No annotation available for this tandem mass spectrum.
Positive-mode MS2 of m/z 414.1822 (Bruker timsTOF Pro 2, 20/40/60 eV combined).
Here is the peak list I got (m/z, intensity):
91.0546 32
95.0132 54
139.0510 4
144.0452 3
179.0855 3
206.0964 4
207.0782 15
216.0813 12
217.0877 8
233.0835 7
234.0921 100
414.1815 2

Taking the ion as [M+H]+, the neutral mass is 414.1822 - 1.0073 = 413.1749 Da.
The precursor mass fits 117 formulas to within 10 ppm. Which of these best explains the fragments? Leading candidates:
C22H24FN3O4 -0.4 ppm, 100%
C23H28NO4P -1.6 ppm, 100%
C25H23N3O3 +2.4 ppm, 100%
C15H21F2N9O3 +3.3 ppm, 100%
Tie-break: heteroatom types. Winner C25H23N3O3 (+2.4 ppm, RDBE 16); runner-up C22H24FN3O4 needs more element kinds.
Diagnostic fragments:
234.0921 C16H12NO+, loss of C9H12N2O2
233.0835 C16H11NO+, loss of C9H13N2O2
216.0813 C16H10N+, loss of C9H14N2O3
207.0782 C10H11N2O3+, loss of C15H13N
206.0964 C15H12N+, loss of C10H12N2O3
139.0510 C6H7N2O2+, loss of C19H17NO
95.0132 C5H3O2+, loss of C20H21N3O
91.0546 C7H7+, loss of C18H17N3O3; benzyl/tropylium
Structure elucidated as O=C(c1ccco1)N1CCN(C(=O)c2cc3ccccc3n2Cc2ccccc2)CC1; its formula is C25H23N3O3.
